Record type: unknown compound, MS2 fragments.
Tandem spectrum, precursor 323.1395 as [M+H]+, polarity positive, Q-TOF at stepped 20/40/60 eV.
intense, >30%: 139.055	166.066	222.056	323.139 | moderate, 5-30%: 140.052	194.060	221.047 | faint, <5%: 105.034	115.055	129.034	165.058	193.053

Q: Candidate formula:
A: C19H18N2O3
Q: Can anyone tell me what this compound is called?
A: 5-(3-methylmorpholine-4-carbonyl)-3-phenyl-2,1-benzoxazole
Q: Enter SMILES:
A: CC1COCCN1C(=O)c1ccc2noc(-c3ccccc3)c2c1
